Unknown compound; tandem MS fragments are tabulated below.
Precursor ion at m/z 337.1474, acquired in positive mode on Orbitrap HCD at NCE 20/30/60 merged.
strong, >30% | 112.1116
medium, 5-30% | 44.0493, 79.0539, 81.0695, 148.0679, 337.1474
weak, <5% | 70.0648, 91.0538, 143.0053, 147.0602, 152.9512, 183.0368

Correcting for [M+H-H2O]+, the parent compound comes out at 337.1474 + 17.0033 = 354.1507 Da.
formula_candidates=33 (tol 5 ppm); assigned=C18H24ClFN2O2; error=-1.0 ppm; rdbe=7
So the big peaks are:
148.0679 C10H9F+, loss of C8H14ClN2O
112.1116 C7H14N+, loss of C11H9ClFNO
81.0695 C6H9+, loss of C12H14ClFN2O
79.0539 C6H7+, loss of C12H16ClFN2O
70.0648 C4H8N+, loss of C14H15ClFNO
44.0493 C2H6N+, loss of C16H17ClFNO
Interpreted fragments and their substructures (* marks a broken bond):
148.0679 *c1cc(C2CC(*)C2)ccc1F
112.1116 *N(C)CC1(*)CCCC1
81.0695 *CC1(*)CCCC1
79.0539 *CC1(*)CCCC1
All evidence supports C18H24ClFN2O2 with the connectivity Clc1cc(C2CC(NC(=O)N(C)CC3(O)CCCC3)C2)ccc1F.
